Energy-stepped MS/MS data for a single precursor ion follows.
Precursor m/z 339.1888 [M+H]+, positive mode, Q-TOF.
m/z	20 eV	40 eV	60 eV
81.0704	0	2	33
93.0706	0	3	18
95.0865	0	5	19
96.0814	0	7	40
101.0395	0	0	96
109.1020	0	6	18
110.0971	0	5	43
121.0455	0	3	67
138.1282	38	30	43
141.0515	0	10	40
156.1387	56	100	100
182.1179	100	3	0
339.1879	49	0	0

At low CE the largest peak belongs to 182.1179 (C10H16NO2+); by high CE, 156.1387 (C9H18NO+) is largest.
Main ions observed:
182.1179 C10H16NO2+; 156.1387 C9H18NO+; 141.0515 C8H7F2+; 138.1282 C9H16N+; 110.0971 C7H12N+; 109.1020 C8H13+; 96.0814 C6H10N+; 95.0865 C7H11+
From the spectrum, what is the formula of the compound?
C18H24F2N2O2
What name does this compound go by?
N-[2-(2,5-difluorophenyl)ethyl]-4-(oxolan-2-yl)piperidine-1-carboxamide
Structure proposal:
O=C(NCCc1cc(F)ccc1F)N1CCC(C2CCCO2)CC1
